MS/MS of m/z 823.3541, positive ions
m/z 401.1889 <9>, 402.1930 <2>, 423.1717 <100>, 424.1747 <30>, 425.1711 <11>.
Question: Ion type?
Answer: [2M+Na]+
Question: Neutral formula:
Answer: C22H28N2O3S
Question: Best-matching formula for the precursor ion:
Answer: C44H56N4NaO6S2+
Question: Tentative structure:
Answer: CC(C)c1ccc(C(=O)Nc2ccc(N3CCCS3(=O)=O)cc2)c(C(C)C)c1
Question: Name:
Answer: N-[4-(1,1-dioxo-1lambda6,2-thiazolidin-2-yl)phenyl]-2,4-bis(propan-2-yl)benzamide
Question: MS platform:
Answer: Bruker timsTOF Pro 2
Question: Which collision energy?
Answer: 60 eV
Question: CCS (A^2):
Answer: 290.0
